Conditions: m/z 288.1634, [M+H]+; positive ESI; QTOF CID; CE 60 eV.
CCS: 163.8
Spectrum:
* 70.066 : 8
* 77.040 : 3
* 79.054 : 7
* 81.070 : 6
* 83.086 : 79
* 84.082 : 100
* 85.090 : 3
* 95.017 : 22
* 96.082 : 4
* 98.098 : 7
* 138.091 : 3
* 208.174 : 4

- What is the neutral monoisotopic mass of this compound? 287.1555
- Formula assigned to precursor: C14H26NO3S+
- What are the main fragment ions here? 98.098 C6H12N+, 95.017 C2H7O2S+, 84.082 C5H10N+, 83.086 C6H11+, 70.066 C4H8N+
- Based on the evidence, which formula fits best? C14H25NO3S
- What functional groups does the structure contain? amide
- What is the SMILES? CC(CS(C)(=O)=O)N(C(=O)CC1CCCC1)C1CC1
